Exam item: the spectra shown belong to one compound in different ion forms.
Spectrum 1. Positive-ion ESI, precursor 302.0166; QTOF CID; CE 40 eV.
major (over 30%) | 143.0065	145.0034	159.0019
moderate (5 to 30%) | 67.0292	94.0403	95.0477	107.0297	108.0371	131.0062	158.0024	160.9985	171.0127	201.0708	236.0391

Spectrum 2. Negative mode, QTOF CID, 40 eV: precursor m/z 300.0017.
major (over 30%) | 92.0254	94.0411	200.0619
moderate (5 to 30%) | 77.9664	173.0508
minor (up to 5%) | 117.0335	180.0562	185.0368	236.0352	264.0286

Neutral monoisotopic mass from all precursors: 301.0093 from 302.0166 as [M+H]+; 301.0090 from 300.0017 as [M-H]-.
FORMULA: C11H9ClFN3O2S
FRAGMENTS: from the [M-H]- precursor, 94.0411 C4H4N3-; 92.0254 C4H2N3-; 77.9664 NO2S-
NAME: 2-chloro-4-fluoro-5-methyl-N-(pyrimidin-2-yl)benzene-1-sulfonamide
SMILES: Cc1cc(S(=O)(=O)Nc2ncccn2)c(Cl)cc1F
